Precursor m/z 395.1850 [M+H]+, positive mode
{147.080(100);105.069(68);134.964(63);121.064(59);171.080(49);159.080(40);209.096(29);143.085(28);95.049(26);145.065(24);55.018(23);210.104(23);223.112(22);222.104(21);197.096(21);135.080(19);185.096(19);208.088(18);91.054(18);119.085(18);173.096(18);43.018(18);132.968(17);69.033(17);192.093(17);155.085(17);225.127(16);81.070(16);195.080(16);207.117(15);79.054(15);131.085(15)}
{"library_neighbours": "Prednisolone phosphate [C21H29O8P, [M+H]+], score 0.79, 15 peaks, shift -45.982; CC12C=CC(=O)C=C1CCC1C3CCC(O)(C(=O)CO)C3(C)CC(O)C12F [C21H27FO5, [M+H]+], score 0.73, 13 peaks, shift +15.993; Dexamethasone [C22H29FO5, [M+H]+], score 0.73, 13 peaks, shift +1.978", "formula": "C21H27FO6", "rdbe": "8", "class": "Lipids and lipid-like molecules > Steroids and steroid derivatives > Hydroxysteroids", "smiles": "CC12C=CC(=O)C=C1CCC1C3CC(O)C(O)(C(=O)CO)C3(C)CC(O)C12F", "name": "triamcinolone", "instrument": "Orbitrap ID-X", "collision_energy": "NCE 60"}
